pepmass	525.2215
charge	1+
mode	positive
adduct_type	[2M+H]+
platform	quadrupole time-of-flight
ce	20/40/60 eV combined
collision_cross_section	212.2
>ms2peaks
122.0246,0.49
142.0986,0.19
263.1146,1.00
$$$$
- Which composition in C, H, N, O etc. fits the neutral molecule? C12H14N4O3
- Report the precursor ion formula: C24H29N8O6+
- Assign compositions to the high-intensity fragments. 263.1146 C12H15N4O3+, 142.0986 C6H12N3O+, 122.0246 C6H4NO2+
- What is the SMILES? O=C(c1ccc(=O)[nH]c1)N1CCN2C(=O)NCC2C1
